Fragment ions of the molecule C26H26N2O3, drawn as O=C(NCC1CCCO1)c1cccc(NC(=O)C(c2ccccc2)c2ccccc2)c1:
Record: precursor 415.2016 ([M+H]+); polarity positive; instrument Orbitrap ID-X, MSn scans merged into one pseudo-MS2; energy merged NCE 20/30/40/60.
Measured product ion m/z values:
m/z (Th)     height       assignment
======================================
85.0646      2            C5H9O+
92.0494      4            C6H6N+
120.0444     4            C7H6NO+
152.0620     10
165.0700     11           C13H9+
166.0778     3            C13H10+
167.0856     45           C13H11+
168.0935     3            C13H12+
180.0809     14           C13H10N+
182.0602     5
208.0759     7            C14H10NO+
258.1280     5            C19H16N+
260.1073     2
314.1178     100          C21H16NO2+
331.1445     2            C21H19N2O2+
415.2016     51           C26H27N2O3+
